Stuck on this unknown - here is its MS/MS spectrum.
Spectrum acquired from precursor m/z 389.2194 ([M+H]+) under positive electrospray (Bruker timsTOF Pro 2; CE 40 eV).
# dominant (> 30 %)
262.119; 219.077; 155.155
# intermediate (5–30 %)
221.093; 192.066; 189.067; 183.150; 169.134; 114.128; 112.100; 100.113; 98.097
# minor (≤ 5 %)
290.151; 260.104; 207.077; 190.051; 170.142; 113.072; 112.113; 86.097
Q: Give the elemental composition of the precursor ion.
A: C20H29N4O4+
Q: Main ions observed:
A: 262.119 C13H16N3O3+; 219.077 C11H11N2O3+; 155.155 C9H19N2+
Q: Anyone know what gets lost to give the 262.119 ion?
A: C7H13NO
Q: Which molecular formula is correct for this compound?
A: C20H28N4O4
Q: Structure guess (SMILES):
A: COc1cc2nc(CN3CCN(CC(C)C)C(=O)C3C)[nH]c(=O)c2cc1OC
